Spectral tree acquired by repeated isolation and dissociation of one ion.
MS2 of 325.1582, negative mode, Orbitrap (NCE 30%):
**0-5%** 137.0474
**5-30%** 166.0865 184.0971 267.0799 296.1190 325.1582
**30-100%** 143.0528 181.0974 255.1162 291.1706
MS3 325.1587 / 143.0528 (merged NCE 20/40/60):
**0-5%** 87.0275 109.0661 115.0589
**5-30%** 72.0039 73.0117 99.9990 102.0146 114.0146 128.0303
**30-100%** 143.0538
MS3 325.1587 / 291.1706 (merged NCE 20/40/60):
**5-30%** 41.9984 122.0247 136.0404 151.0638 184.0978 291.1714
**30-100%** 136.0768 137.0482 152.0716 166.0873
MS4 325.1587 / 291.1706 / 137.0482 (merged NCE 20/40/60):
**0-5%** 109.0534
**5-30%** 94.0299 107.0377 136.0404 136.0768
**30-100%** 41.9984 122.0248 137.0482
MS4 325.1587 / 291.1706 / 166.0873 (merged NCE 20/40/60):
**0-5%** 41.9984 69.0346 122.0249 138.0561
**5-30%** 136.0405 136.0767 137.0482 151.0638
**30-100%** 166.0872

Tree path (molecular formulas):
C16H25N2O3S-, minus C9H14N2O2 gives C7H11OS-
C16H25N2O3S-, minus H2S gives C16H23N2O3-, minus C9H16NO gives C7H7NO2-
C16H25N2O3S-, minus H2S gives C16H23N2O3-, minus C7H11NO gives C9H12NO2-
adduct: [M-H]-
formula: C16H26N2O3S
smiles: CCC1SC(CC)C(=O)N(CC(=O)NC2CCCCC2)C1=O
